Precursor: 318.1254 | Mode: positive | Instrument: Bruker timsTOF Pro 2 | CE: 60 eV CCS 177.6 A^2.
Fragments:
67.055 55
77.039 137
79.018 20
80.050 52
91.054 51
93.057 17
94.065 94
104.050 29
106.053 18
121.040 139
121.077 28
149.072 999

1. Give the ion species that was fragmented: [M+H]+
2. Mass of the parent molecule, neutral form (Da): 317.1176
3. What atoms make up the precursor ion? C16H17FN3O3+
4. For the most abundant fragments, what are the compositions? 121.040 C6H5N2O+, 91.054 C7H7+, 77.039 C6H5+
5. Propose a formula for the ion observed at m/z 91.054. C7H7+
6. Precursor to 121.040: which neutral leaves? C10H12FNO2
7. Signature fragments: 77.039 = phenyl
8. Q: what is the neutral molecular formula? C16H16FN3O3
9. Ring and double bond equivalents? 10
10. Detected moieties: ester, amide, methoxy, benzene ring, pyrazole, aryl fluoride
11. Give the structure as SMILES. COC(=O)c1ccc(NC(=O)c2[nH]nc3c2CCCC3)cc1F
12. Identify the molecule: methyl 2-fluoro-4-(4,5,6,7-tetrahydro-2H-indazole-3-amido)benzoate
